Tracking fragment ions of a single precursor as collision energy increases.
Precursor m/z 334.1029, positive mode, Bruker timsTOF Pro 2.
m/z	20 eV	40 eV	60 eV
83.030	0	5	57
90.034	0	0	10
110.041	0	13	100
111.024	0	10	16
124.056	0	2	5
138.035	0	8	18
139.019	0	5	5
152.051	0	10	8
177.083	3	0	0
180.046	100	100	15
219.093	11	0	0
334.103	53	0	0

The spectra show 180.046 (C9H7FNO2+) as the strongest signal at low energy, with 110.041 (C6H5FN+) taking its place at high energy.
ADDUCT	[M+H]+
FRAGMENTS	219.093 C12H12FN2O+; 180.046 C9H7FNO2+; 152.051 C8H7FNO+; 138.035 C7H5FNO+; 110.041 C6H5FN+; 90.034 C6H4N+
FORMULA	C16H16FN3O2S
SMILES	CC(=O)Nc1ccc(F)c(C(=O)N(c2nc(C)cs2)C2CC2)c1
